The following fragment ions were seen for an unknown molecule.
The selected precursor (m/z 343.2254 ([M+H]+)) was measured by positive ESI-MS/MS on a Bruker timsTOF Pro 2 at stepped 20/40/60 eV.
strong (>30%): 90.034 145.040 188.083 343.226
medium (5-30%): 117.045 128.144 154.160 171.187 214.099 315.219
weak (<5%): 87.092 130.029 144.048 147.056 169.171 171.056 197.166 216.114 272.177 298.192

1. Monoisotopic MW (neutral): 342.2168
2. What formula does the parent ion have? C18H27N6O+
3. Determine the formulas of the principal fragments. 171.187 C10H23N2+, 154.160 C10H20N+, 90.034 C6H4N+
4. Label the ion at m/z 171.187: C10H23N2+
5. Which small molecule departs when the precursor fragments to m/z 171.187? C8H4N4O
6. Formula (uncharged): C18H26N6O
7. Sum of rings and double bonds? 9
8. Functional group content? amide, tertiary amine, benzene ring, piperazine
9. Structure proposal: CC(C)(C)CCN1CCN(C(=O)c2ccccc2-n2cnnn2)CC1
